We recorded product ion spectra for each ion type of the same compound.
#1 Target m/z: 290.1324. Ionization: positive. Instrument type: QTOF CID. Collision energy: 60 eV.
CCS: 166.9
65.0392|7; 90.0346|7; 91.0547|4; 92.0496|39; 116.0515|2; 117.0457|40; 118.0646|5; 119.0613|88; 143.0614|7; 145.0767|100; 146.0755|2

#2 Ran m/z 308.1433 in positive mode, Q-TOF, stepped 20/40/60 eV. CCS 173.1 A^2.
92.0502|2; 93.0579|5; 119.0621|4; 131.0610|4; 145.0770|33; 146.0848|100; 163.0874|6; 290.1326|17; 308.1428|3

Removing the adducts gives 307.1357 from 290.1324 as [M+H-H2O]+, 307.1360 from 308.1433 as [M+H]+.
Formula: C15H21N3O2S
Fragments: from the [M+H-H2O]+ precursor, 145.0767 C9H9N2+; 143.0614 C9H7N2+; 119.0613 C7H7N2+; 117.0457 C7H5N2+
Smiles: N(C(=O)CS(=O)Cc1cn2c(C)cccc2n1)C(C)(C)C
